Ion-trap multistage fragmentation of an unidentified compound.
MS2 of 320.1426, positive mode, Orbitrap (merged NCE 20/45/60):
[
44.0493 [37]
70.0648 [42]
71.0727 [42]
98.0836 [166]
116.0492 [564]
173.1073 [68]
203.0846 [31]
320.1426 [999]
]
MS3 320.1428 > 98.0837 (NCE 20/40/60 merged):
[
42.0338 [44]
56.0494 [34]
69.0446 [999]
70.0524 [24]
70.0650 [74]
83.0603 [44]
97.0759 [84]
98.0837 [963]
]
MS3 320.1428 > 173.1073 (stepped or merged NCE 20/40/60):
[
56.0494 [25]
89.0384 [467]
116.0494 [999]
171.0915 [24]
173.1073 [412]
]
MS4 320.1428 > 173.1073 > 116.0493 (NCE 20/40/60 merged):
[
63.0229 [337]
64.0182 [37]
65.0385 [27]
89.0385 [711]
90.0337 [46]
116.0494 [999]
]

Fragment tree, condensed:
C16H22N3O2S+ -(C11H12NO2S)-> C5H10N2+
C16H22N3O2S+ -(C5H9NO2S)-> C11H13N2+ -(C3H7N)-> C8H6N+
Adduct: [M+H]+
Formula: C16H21N3O2S
Smiles: N#Cc1cccc(CN2CCCN(S(=O)(=O)C3CC3)CC2)c1
